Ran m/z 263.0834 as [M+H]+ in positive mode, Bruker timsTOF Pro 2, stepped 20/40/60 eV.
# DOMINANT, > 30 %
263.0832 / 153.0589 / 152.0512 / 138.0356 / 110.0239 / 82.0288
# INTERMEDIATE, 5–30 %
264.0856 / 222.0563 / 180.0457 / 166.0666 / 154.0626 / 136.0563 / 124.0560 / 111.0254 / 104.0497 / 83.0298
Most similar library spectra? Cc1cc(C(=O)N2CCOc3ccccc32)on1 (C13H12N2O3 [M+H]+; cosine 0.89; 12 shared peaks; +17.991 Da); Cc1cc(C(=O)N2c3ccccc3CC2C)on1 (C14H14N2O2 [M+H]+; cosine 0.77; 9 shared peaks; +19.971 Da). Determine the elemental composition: C13H11FN2O3. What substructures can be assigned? amide, benzene ring, aryl fluoride. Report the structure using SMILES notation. Cc1cc(C(=O)N2CCOc3cc(F)ccc32)on1.
